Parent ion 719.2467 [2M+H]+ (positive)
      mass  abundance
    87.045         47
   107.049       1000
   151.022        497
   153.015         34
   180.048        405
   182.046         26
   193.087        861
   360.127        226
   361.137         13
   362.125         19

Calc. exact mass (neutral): 359.1191. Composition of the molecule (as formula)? C19H21NO4S. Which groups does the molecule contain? carboxylic acid; amide; benzene ring; thiophene. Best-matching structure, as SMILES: C1CCc2cc(C(=O)NCc3ccc(OCCCC(=O)O)cc3)sc21. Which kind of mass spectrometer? Bruker timsTOF Pro 2. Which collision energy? 40 eV. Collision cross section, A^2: 261.7.
